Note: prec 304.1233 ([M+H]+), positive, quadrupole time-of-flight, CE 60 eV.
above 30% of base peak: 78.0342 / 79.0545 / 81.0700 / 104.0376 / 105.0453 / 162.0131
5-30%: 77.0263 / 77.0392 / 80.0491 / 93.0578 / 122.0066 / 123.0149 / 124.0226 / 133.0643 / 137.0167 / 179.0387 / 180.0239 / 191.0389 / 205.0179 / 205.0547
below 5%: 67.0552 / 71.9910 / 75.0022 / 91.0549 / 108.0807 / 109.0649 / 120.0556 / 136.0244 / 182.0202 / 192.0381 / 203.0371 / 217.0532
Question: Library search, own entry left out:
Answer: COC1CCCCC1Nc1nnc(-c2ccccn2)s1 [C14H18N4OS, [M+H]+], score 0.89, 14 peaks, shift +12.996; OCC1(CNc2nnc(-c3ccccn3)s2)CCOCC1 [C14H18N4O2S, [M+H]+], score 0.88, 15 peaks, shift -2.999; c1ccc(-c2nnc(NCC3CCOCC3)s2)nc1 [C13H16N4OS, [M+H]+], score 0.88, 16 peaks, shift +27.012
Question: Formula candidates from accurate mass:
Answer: C14H17N5OS (+2.1 ppm), C10H22FNO6S (+2.8 ppm), C9H23FN3O3PS (-7.1 ppm), C8H17ClF3N7 (-8.5 ppm), C14H14FN5O2 (+9.5 ppm); 35 CHNOPSFCl formulas within 10 ppm
Question: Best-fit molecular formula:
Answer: C14H17N5OS
Question: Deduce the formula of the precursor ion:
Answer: C14H18N5OS+
Question: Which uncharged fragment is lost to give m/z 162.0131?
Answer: C7H14N2O
Question: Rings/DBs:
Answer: 9
Question: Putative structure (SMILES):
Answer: CC1CCC(C(N)=O)CN1c1nnc(-c2ccccn2)s1
